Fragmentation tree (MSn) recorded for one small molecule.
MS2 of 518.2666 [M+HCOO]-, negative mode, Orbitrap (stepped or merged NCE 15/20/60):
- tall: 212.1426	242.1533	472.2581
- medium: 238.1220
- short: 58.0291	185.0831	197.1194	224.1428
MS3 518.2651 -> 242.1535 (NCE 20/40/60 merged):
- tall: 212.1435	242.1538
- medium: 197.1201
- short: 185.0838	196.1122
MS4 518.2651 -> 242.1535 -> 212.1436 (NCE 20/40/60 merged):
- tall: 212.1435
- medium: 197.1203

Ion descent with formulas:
C30H36N3O5- -(C14H16N2O4)-> C16H20NO- -(CH2O)-> C15H18N-
{"formula": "C29H35N3O3", "smiles": "CCc1cccc2c3c([nH]c12)C(CC)(CC(=O)NCC1CC(=O)N(Cc2ccccc2)C1)OCC3"}
